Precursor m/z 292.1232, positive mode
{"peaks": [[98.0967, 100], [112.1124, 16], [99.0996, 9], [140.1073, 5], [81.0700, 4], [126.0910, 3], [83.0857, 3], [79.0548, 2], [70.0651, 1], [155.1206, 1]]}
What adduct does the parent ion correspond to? [M+H]+. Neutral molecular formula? C13H17N5OS. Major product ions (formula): 140.1073 C8H14NO+, 112.1124 C7H14N+, 98.0967 C6H12N+, 81.0700 C6H9+. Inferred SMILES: O=C(Cn1nnc(-c2cccs2)n1)N1CCCCCC1. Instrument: Bruker timsTOF Pro 2. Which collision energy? 40 eV. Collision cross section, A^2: 170.2.
